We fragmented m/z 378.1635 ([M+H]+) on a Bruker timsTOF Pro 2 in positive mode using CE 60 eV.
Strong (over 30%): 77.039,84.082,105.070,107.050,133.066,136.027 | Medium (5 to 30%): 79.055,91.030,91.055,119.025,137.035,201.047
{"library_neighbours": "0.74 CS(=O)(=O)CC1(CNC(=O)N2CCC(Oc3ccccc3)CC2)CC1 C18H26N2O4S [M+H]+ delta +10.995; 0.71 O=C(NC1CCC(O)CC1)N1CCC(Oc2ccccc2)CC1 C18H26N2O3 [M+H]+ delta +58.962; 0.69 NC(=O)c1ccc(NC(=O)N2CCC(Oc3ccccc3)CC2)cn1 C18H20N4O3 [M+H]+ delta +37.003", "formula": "C19H21F2N3O3", "precursor_ion": "C19H22F2N3O3+", "fragments": "201.047 C8H7F2N2O2+, 137.035 C6H5N2O2+, 105.070 C8H9+, 91.055 C7H7+, 84.082 C5H10N+", "groups": "urea, benzene ring, pyridine, piperidine", "smiles": "O=C(Nc1cccnc1OCC(F)F)N1CCC(Oc2ccccc2)CC1"}
